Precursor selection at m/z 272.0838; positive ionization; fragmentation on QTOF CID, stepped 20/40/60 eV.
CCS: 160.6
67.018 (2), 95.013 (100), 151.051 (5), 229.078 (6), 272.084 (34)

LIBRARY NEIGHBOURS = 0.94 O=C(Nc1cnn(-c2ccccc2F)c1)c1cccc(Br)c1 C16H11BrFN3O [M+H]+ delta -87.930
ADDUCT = [M+H]+
FORMULA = C14H10FN3O2
FRAGMENTS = 95.013 C5H3O2+
GROUPS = amide; benzene ring; furan; pyrazole; aryl fluoride
SMILES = O=C(Nc1cnn(-c2ccccc2F)c1)c1ccoc1
